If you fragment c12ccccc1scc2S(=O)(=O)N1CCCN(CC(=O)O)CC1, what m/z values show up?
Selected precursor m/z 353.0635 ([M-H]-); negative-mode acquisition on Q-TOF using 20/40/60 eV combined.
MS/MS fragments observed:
S (above 30% of base peak):
309.0742 [C14H17N2O2S2-]
M (5-30%):
133.0118 [C8H5S-] / 135.0273 [C8H7S-] / 353.0638 [C15H17N2O4S2-]
W (below 5%):
64.9703 [HO2S-] / 117.9974 [C3H4NO2S-] / 147.0148 / 175.0551 / 245.1103 / 252.0194
